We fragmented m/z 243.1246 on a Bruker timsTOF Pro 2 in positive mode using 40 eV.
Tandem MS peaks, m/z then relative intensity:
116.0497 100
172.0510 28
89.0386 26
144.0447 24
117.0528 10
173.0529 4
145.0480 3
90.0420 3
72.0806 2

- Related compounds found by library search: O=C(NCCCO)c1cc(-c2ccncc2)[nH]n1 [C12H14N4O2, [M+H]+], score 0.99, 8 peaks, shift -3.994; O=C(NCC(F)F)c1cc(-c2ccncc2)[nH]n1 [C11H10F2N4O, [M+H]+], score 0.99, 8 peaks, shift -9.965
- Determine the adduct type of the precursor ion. [M+H]+
- Molecular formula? C13H14N4O
- Major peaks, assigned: 172.0510 C9H6N3O+
- Putative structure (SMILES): C1CCCN1C(=O)c1cc(-c2ccncc2)[nH]n1
